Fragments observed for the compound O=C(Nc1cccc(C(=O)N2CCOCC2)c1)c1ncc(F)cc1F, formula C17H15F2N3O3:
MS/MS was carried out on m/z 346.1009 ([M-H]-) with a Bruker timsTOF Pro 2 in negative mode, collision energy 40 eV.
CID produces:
m/z 114.016, Int. 999
m/z 74.004, Int. 841
m/z 326.095, Int. 300
m/z 213.047, Int. 295
m/z 94.010, Int. 130
m/z 239.027, Int. 110
m/z 212.038, Int. 98
m/z 162.021, Int. 75
